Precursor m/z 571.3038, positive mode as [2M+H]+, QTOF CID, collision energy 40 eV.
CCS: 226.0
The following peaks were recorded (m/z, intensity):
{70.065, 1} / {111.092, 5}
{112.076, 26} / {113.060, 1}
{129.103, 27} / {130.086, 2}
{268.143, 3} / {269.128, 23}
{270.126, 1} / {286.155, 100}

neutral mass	285.1477
precursor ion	C32H39N6O4+
fragments	286.155 C16H20N3O2+, 269.128 C16H17N2O2+, 129.103 C6H13N2O+, 112.076 C6H10NO+, 111.092 C6H11N2+
formula	C16H19N3O2
rdbe	9
groups	amide; lactam; nitrile; benzene ring
smiles	CC1NC(=O)CCC1NC(=O)CCc1ccc(C#N)cc1
